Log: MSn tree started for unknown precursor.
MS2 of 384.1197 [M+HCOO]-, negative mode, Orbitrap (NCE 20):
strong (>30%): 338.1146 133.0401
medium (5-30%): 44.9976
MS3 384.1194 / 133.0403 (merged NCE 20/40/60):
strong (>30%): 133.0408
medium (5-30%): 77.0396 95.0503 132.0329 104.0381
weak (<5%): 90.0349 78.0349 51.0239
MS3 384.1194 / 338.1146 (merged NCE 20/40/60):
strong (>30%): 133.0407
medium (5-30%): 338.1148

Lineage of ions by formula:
C19H18N3O6-, minus C12H13NO5 gives C7H5N2O-
C19H18N3O6-, minus CH2O2 gives C18H16N3O4-
{"formula": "C18H17N3O4", "smiles": "COC(=O)c1ccc(C(=O)NCCn2cc(-c3ccco3)cn2)cc1"}
